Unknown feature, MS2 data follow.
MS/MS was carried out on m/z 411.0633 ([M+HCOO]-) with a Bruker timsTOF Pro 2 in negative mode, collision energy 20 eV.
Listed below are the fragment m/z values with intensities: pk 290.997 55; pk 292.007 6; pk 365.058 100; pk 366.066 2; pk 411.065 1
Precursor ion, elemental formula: C17H17Cl2N4O4-. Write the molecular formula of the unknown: C16H16Cl2N4O2. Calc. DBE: 10. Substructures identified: alcohol, benzene ring, pyrimidine, aryl chloride. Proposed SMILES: Cc1noc2ncnc(N(CCCO)Cc3ccc(Cl)c(Cl)c3)c12. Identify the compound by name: 3-{[(3,4-dichlorophenyl)methyl]({3-methyl-[1,2]oxazolo[5,4-d]pyrimidin-4-yl})amino}propan-1-ol.
